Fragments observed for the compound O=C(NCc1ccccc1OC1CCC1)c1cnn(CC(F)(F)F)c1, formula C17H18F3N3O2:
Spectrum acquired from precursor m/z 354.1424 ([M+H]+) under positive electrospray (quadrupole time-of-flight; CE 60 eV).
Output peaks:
177.0277	100
91.0548	68
107.0499	52
105.0708	39
77.0390	29
79.0546	22
133.0659	12
131.0488	11
119.0499	10
103.0551	8
146.0729	8
132.0570	8
145.0656	7
157.0216	6
128.0629	5
121.0652	5
Collision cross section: 182.6
